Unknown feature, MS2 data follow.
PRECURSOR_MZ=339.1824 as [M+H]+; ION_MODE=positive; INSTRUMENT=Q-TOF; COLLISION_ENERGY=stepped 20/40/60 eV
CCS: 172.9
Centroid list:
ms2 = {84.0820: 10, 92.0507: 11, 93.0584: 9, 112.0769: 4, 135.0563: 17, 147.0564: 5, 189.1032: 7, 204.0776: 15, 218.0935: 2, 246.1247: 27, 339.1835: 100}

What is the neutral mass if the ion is [M+H]+? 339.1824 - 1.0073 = 338.1751 Da.
Exam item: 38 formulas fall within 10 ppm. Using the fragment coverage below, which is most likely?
C16H23FN4O3 -0.9 ppm, 100%
C19H22N4O2 +2.5 ppm, 100%
C12H19FN10O +7.1 ppm, 100%
Result: C19H22N4O2 (+2.5 ppm, RDBE 11). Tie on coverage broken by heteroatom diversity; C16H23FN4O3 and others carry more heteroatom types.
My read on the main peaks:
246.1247 C13H16N3O2+, loss of C6H7N
204.0776 C10H10N3O2+, loss of C9H13N
189.1032 C11H13N2O+, loss of C8H10N2O
135.0563 C7H7N2O+, loss of C12H16N2O
93.0584 C6H7N+, loss of C13H16N3O2
92.0507 C6H6N+, loss of C13H17N3O2
84.0820 C5H10N+, loss of C14H13N3O2; tetrahydropyridinium (piperidine type)
Substructure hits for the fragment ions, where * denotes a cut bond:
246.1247 *NC(=O)N(C)C1CCCN(c2ccccc2)C1=O
204.0776 *C(=O)C(*)N(C)C(=O)NCc1ccncc1
189.1032 *N(*)C1CCCN(c2ccccc2)C1=O
135.0563 *C(=O)NCc1ccncc1
Compound: CN(C(=O)NCc1ccncc1)C1CCCN(c2ccccc2)C1=O; Formula: C19H22N4O2
